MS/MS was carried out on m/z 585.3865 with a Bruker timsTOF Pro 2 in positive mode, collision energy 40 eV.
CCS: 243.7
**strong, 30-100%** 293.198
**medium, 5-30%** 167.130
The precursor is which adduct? [2M+H]+
Give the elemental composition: C15H24N4O2
Give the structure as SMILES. Cn1c(CNC(=O)C2(O)CCCCC2)nnc1C1CCC1
